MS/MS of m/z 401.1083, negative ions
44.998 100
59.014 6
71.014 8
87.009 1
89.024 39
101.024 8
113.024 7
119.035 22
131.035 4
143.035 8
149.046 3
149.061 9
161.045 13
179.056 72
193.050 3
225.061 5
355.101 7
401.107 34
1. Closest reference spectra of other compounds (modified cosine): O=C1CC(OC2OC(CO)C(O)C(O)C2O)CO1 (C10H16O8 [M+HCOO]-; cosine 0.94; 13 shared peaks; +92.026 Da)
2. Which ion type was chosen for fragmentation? [M+HCOO]-
3. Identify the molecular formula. C16H20O9
4. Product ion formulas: 179.056 C6H11O6-; 161.045 C6H9O5-; 119.035 C4H7O4-; 89.024 C3H5O3-; 44.998 CHO2-
5. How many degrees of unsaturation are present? 7
6. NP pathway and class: Terpenoids > Monoterpenoids
7. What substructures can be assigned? lactone; alcohol; glycoside
8. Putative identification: Gentiopicroside
9. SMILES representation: C12=COC(OC3OC(CO)C(O)C(O)C3O)C(C=C)C1=CCOC2=O
10. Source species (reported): Gentiana lutea, Gentiana scabra, Gentiana macrophylla, Swertia japonica and others
11. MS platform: Orbitrap ID-X
12. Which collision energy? NCE 15%
